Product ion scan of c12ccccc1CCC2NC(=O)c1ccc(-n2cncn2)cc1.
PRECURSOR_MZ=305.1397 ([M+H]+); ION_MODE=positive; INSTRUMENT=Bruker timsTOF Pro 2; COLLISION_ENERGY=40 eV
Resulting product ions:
92.050	2	C6H6N+
103.018	3	C7H3O+
104.050	3	C7H6N+
119.061	11
120.045	3	C7H6NO+
145.064	2	C10H9O+
146.072	10	C8H8N3+
189.078	100	C9H9N4O+
305.140	6	C18H17N4O+
